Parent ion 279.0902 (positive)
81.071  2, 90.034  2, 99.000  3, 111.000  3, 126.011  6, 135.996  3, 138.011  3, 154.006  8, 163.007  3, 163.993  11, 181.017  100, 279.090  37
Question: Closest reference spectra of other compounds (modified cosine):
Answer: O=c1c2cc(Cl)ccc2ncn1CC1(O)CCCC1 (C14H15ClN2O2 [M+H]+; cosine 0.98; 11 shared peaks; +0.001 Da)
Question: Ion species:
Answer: [M+H]+
Question: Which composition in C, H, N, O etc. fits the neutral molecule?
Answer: C14H15ClN2O2
Question: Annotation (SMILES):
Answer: O=c1c2ccc(Cl)cc2ncn1CC1(O)CCCC1
Question: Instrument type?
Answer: Bruker timsTOF Pro 2
Question: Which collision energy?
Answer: 20/40/60 eV combined
